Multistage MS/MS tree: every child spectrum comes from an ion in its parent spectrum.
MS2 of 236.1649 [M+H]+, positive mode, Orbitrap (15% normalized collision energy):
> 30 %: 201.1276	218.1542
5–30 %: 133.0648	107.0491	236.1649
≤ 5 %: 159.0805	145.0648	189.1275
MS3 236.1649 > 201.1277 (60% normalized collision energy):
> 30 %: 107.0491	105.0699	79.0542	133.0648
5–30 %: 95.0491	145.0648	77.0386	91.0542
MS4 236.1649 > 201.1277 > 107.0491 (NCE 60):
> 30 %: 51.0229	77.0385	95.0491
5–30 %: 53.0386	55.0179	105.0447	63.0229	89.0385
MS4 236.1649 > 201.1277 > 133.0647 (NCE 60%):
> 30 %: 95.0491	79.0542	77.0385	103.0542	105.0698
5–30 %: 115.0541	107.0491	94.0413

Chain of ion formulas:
C14H22NO2+ -(H5NO)-> C14H17O+ -(C7H10)-> C7H7O+
C14H22NO2+ -(H5NO)-> C14H17O+ -(C5H8)-> C9H9O+
formula: C14H21NO2
smiles: NCC(c1ccc(O)cc1)C1(O)CCCCC1
